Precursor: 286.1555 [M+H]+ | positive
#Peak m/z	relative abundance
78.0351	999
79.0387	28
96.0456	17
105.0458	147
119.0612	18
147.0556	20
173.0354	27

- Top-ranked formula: C16H19N3O2
- Which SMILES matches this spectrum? CC1CCC(NC(=O)c2cnc3ccccn3c2=O)CC1
- Record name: N-(4-methylcyclohexyl)-4-oxo-4H-pyrido[1,2-a]pyrimidine-3-carboxamide
- Instrument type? Bruker timsTOF Pro 2
- CE: 60 eV
- CCS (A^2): 174.9
